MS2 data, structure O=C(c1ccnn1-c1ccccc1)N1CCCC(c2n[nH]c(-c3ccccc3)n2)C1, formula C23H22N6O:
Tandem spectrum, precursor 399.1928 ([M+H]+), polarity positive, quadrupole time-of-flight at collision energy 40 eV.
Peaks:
116.0496|2
171.0559|100 <C10H7N2O+>
212.1188|8 <C13H14N3+>
238.0978|2 <C14H12N3O+>
255.1246|17 <C14H15N4O+>
399.1930|3 <C23H23N6O+>
